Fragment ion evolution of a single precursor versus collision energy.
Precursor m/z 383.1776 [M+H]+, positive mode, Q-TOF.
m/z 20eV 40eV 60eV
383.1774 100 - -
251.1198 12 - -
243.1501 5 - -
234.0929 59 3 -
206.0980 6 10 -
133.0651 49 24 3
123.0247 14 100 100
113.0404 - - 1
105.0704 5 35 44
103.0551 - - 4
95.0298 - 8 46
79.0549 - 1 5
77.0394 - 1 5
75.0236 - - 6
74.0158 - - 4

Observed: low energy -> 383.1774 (C22H24FN2O3+) base peak; high energy -> 123.0247 (C7H4FO+) base peak.
- Which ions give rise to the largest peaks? 251.1198 C13H16FN2O2+; 234.0929 C13H13FNO2+; 133.0651 C9H9O+; 123.0247 C7H4FO+; 105.0704 C8H9+; 95.0298 C6H4F+
- Formula: C22H23FN2O3
- Top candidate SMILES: O=C(NCc1ccc2c(c1)COC2)C1CCCN(C(=O)c2ccc(F)cc2)C1
